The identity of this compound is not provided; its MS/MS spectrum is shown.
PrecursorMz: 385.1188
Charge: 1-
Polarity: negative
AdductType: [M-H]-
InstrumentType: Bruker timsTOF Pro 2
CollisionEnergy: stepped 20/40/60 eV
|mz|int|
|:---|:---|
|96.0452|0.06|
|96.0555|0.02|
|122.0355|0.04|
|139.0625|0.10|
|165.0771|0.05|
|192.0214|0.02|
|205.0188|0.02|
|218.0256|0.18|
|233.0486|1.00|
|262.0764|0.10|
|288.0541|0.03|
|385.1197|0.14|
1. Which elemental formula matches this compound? C18H19ClN6O2
2. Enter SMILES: N(C(=O)N1CCCC(c2nc(-c3ccc(Cl)cc3)no2)C1)c1cnn(C)c1
